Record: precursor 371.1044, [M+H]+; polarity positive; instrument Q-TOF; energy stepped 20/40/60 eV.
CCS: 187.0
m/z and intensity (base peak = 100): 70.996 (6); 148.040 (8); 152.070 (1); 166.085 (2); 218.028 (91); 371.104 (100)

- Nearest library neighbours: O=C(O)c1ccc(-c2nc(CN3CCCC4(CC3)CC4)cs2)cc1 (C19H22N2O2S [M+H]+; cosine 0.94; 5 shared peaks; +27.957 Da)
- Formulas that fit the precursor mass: C19H15FN2O5 (+1.7 ppm), C17H17F3N2O2S (+2.3 ppm), C15H16F6N2S (+8.9 ppm); 147 CHNOPSFCl formulas within 10 ppm
- Deduce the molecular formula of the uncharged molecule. C17H17F3N2O2S
- So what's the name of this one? 4-(4-{[4-(trifluoromethyl)piperidin-1-yl]methyl}-1,3-thiazol-2-yl)benzoic acid
- Suggested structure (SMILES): O=C(O)c1ccc(-c2nc(CN3CCC(C(F)(F)F)CC3)cs2)cc1
